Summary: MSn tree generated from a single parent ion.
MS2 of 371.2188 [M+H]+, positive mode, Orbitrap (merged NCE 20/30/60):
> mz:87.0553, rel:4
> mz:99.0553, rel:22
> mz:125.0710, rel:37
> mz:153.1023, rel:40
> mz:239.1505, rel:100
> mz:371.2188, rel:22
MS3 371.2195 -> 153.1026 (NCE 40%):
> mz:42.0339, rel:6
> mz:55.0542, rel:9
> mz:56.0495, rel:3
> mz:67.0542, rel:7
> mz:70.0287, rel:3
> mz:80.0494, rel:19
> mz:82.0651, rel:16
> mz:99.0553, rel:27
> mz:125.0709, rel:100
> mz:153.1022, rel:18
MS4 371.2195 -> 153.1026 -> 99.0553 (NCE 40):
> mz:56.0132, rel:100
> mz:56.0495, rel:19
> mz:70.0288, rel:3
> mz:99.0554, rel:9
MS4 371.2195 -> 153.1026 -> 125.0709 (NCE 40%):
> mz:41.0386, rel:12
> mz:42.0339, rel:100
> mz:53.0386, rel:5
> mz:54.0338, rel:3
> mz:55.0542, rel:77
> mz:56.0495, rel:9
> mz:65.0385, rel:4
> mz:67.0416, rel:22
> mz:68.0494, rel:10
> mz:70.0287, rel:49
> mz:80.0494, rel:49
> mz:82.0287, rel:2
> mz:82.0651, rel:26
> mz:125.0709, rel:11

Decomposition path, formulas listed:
C19H27N6O2+ -(C11H14N4O)-> C8H13N2O+ -(C4H6)-> C4H7N2O+
C19H27N6O2+ -(C11H14N4O)-> C8H13N2O+ -(C2H4)-> C6H9N2O+
Chemical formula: C19H26N6O2
Molecular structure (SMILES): Cc1nc2ccccc2n1CCNC(=O)N1CCC(N2CCNC2=O)CC1
Name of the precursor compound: N-[2-(2-methyl-1H-1,3-benzodiazol-1-yl)ethyl]-4-(2-oxoimidazolidin-1-yl)piperidine-1-carboxamide
